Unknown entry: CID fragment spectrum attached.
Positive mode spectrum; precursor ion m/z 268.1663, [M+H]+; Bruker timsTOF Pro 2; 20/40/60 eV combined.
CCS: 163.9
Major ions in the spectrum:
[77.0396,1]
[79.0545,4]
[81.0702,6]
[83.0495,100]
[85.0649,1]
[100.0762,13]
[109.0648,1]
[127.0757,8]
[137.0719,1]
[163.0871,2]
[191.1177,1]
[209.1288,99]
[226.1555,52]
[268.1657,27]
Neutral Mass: 267.1583
Precursor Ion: C13H22N3O3+
Fragments: 226.1555 C11H20N3O2+, 209.1288 C11H17N2O2+, 83.0495 C5H7O+
Neutral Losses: C2H2O (ketene) to 226.1555
Formula: C13H21N3O3
Rdbe: 5
Groups: amide
Smiles: CC(=O)NC(C)(C)c1noc(CC2CCOCC2)n1
